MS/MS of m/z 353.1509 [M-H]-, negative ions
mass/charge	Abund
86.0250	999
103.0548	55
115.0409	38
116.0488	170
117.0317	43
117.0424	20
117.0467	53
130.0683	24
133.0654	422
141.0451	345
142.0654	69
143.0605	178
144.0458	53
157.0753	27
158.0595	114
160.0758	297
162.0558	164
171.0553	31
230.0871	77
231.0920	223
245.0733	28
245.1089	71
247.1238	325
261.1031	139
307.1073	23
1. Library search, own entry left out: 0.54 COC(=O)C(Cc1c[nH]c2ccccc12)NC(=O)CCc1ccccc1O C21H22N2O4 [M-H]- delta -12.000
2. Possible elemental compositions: C20H22N2O4 (+0.6 ppm), C16H26F3O3P (+2.9 ppm), C12H27ClN6O2S (-6.5 ppm), C23H24ClF (+8.8 ppm); 66 CHNOPSFCl formulas within 10 ppm
3. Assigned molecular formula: C20H22N2O4
4. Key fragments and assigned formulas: 247.1238 C17H15N2-; 231.0920 C16H11N2-; 160.0758 C10H10NO-; 143.0605 C9H7N2-; 141.0451 C9H5N2-; 133.0654 C9H9O-; 116.0488 C8H6N-; 86.0250 C3H4NO2-
5. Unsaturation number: 11
6. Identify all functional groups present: amide; methoxy; carbamate; benzene ring
7. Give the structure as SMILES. COCC(C)(NC(=O)c1cccc(N2CCOC2=O)c1)c1ccccc1
8. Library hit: N-(1-methoxy-2-phenylpropan-2-yl)-3-(2-oxo-1,3-oxazolidin-3-yl)benzamide
9. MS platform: Bruker timsTOF Pro 2
10. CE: 60 eV
11. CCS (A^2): 191.8
